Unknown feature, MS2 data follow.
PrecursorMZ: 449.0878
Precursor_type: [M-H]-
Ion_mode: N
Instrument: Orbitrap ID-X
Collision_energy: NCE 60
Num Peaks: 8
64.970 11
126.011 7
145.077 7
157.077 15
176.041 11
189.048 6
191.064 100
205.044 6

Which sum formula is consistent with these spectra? C20H23ClN4O2S2
Molecular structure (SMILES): Cc1cc(-c2c(C)sc(C)c2S(=O)(=O)N2CCN(c3cccc(Cl)c3)CC2)n[nH]1
Give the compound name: 1-(3-CHLOROPHENYL)-4-{[2,5-DIMETHYL-4-(3-METHYL-1H-PYRAZOL-5-YL)THIOPHEN-3-YL]SULFONYL}PIPERAZINE
